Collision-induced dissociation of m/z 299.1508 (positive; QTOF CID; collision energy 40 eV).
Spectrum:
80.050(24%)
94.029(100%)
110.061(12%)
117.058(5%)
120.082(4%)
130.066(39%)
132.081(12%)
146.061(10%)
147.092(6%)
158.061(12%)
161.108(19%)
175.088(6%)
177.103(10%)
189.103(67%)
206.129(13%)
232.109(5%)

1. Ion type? [M+H]+
2. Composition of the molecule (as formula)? C16H18N4O2
3. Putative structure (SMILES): CN1C(=O)CC(CNC(=O)c2ccc[nH]2)C1c1ccncc1
